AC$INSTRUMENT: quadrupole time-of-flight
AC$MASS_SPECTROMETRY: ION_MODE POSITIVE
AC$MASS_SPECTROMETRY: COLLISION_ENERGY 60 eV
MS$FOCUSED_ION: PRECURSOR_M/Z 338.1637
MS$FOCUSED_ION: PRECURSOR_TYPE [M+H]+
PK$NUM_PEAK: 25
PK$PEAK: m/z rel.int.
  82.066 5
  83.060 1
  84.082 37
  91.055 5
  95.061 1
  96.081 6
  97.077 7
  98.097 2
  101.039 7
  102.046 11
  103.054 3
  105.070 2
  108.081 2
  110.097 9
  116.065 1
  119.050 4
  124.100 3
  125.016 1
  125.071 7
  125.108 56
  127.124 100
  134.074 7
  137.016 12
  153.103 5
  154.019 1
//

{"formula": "C17H24ClN3O2", "name": "N-[1-(4-chlorophenyl)-2-methoxyethyl]-octahydropyrrolo[1,2-a]pyrazine-2-carboxamide", "smiles": "COCC(NC(=O)N1CCN2CCCC2C1)c1ccc(Cl)cc1"}
